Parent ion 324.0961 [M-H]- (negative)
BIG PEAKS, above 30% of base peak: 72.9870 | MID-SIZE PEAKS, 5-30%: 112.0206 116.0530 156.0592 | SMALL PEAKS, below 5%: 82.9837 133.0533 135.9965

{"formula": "C13H19N5OS2", "smiles": "N(Cc1ncc(CC)s1)C(=O)Nc1nnc(C(C)(C)C)s1", "instrument": "Bruker timsTOF Pro 2", "collision_energy": "60 eV", "ccs": "185.5"}
